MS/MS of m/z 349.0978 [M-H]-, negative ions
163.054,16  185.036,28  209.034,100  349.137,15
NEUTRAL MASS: 350.1049
FORMULA: C15H18N4O4S
FRAGMENTS: 185.036 C10H5N2O2-, 163.054 C5H11N2O2S-
INSTRUMENT: Orbitrap ID-X
COLLISION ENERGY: NCE 20%
